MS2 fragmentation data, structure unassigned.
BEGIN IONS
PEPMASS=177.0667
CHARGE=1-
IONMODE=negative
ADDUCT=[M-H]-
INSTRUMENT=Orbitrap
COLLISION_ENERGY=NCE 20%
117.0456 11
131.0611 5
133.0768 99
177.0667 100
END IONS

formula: C9H10N2O2
groups: carboxylic acid; pyrimidine
smiles: C1c2cncnc2CCC1C(=O)O
